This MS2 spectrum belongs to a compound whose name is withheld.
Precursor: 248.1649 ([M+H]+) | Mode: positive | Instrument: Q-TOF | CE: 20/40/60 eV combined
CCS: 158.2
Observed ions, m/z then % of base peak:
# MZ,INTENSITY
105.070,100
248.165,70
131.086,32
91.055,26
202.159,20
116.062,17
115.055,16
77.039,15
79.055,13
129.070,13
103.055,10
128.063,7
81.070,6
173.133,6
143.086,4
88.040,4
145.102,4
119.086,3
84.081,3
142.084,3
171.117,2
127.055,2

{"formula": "C15H21NO2", "smiles": "Cc1cccc(C2CCCCCN2CC(=O)O)c1"}
